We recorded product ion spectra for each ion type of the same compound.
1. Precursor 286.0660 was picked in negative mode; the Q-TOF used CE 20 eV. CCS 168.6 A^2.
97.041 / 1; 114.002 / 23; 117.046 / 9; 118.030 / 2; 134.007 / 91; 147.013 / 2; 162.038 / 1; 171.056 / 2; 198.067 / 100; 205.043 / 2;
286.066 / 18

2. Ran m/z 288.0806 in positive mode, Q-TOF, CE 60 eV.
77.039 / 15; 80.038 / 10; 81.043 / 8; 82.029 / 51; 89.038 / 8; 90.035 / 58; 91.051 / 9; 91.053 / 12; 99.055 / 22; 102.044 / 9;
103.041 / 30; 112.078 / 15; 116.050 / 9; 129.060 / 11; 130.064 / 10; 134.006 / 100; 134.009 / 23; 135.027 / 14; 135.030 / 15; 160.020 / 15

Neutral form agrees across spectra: 287.0733 from 286.0660 as [M-H]-, 287.0733 from 288.0806 as [M+H]+.
{"formula": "C14H13N3O2S", "fragments": "from the [M+H]+ precursor, 134.006 C7H4NS+; 103.041 C7H5N+; 99.055 C4H7N2O+; 82.029 C4H4NO+; 77.039 C6H5+", "smiles": "Cc1cc(NC(=O)C(C)Sc2ccc(C#N)cc2)on1", "name": "2-[(4-cyanophenyl)sulfanyl]-N-(3-methyl-1,2-oxazol-5-yl)propanamide"}
